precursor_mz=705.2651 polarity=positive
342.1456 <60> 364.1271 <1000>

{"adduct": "[2M+Na]+", "formula": "C18H19N3O4", "instrument": "Bruker timsTOF Pro 2", "collision_energy": "20 eV", "ccs": "248.7"}
